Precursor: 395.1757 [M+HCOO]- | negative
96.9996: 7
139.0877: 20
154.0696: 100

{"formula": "C17H26N4O2S", "smiles": "CC(C)(C)c1csc(CCNC(=O)N2CC(=O)N(CC3CC3)C2)n1", "instrument": "Bruker timsTOF Pro 2", "collision_energy": "40 eV", "ccs": "202.1"}
